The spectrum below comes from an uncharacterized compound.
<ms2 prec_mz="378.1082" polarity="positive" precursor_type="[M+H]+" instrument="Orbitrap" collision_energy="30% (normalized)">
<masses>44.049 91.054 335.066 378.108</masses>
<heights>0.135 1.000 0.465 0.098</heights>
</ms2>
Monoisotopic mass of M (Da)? 377.1020. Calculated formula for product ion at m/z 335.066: C19H15N2S2+. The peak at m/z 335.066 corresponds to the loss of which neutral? C2H5N. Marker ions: 91.054 = benzyl/tropylium. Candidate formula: C21H19N3S2. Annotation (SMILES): CN1CCc2nc(SCc3ccccc3)c(C#N)c(-c3cccs3)c2C1.
